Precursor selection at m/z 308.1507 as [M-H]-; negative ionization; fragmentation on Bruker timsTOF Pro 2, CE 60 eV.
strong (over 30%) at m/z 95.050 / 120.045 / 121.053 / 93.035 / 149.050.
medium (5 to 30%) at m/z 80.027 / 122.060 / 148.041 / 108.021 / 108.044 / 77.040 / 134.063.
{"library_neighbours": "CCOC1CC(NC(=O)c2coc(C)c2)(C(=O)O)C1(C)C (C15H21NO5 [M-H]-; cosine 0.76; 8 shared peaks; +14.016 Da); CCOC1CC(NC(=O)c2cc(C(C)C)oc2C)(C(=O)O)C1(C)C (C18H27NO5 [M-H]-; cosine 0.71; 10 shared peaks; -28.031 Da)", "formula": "C16H23NO5", "fragments": "149.050 C8H7NO2-, 121.053 C7H7NO-, 120.045 C7H6NO-, 95.050 C6H7O-, 93.035 C6H5O-", "smiles": "CCOC1CC(NC(=O)c2ccoc2CC)(C(=O)O)C1(C)C"}
